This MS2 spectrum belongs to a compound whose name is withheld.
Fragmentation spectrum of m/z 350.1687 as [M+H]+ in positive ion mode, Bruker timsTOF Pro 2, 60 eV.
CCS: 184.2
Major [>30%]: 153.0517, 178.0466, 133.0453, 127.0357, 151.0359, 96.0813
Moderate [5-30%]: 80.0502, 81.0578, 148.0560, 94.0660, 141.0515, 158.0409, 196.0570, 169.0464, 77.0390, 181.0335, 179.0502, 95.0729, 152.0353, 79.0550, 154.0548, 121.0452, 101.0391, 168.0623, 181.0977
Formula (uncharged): C18H21F2N3O2. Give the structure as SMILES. CCC(NC(=O)N1CCc2c(F)ccc(F)c2C1)c1c(C)noc1C. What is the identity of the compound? N-[1-(3,5-dimethyl-1,2-oxazol-4-yl)propyl]-5,8-difluoro-1,2,3,4-tetrahydroisoquinoline-2-carboxamide.
